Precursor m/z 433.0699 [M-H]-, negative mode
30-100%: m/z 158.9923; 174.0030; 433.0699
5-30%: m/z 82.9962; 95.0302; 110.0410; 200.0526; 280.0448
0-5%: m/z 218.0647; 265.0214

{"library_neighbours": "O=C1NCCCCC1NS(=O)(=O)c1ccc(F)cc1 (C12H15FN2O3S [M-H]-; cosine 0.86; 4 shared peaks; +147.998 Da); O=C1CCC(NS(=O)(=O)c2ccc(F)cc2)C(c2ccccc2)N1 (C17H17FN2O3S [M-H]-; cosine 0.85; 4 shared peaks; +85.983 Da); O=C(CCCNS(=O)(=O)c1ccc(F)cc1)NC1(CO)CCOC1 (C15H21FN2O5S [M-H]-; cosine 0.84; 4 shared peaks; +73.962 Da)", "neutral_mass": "434.0770", "candidate_formulas": "C20H19FN2O4S2 (+0.3 ppm), C13H22ClF2N4O4PS (+3.6 ppm), C15H15ClN10O2S (-3.9 ppm), C13H20ClN8O3PS (-7.7 ppm), C9H23Cl2F2N6O5P (-9.4 ppm); 333 CHNOPSFCl formulas within 10 ppm", "formula": "C20H19FN2O4S2", "smiles": "COc1ccccc1N(CC(=O)NCc1cccs1)S(=O)(=O)c1ccc(F)cc1", "instrument": "Bruker timsTOF Pro 2", "collision_energy": "20/40/60 eV combined", "ccs": "195.1"}
